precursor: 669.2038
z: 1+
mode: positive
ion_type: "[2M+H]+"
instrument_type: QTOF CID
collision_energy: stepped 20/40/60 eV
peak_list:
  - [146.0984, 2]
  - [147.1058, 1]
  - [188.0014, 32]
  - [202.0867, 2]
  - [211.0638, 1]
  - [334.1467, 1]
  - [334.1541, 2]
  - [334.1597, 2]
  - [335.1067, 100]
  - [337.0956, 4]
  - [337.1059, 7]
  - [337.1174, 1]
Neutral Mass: 334.0987
Precursor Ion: C32H37N4O8S2+
Fragments: 188.0014 C6H6NO4S+
Formula: C16H18N2O4S
Rdbe: 9
Groups: amide, sulfonamide, benzene ring, furan
Smiles: N1(C(=O)c2coc(S(=O)(=O)NC)c2)CCc2cccc(CC)c21
